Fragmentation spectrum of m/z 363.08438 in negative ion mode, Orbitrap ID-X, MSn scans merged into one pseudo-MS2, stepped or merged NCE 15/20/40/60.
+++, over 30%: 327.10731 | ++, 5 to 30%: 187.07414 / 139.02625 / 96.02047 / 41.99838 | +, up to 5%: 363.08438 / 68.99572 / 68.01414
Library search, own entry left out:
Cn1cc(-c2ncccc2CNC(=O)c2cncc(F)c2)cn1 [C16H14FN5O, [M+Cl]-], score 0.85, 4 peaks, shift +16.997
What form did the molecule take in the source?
[M+Cl]-
Molecular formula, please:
C14H15F3N4O2
Translate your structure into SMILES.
CC(C)(C(=O)NCc1n[nH]c(=O)[nH]1)c1cccc(C(F)(F)F)c1
